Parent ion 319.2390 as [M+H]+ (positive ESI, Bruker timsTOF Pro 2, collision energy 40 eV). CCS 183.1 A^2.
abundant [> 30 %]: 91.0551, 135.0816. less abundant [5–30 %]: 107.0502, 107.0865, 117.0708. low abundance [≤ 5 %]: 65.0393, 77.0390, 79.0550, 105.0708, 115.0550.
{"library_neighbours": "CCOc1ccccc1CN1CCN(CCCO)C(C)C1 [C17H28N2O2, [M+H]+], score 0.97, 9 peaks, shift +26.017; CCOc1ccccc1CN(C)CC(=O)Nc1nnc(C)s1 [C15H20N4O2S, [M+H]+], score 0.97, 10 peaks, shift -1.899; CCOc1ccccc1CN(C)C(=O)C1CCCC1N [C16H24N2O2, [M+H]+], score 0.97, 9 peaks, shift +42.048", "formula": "C19H30N2O2", "smiles": "CN(CC(=O)NCC1CCCCC1)Cc1ccccc1OCC", "name": "N-(cyclohexylmethyl)-2-{[(2-ethoxyphenyl)methyl](methyl)amino}acetamide"}
